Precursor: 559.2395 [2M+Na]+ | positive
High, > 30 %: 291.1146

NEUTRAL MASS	268.1245
FORMULA	C13H20N2O2S
INSTRUMENT	Bruker timsTOF Pro 2
COLLISION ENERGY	20 eV
CCS	231.6
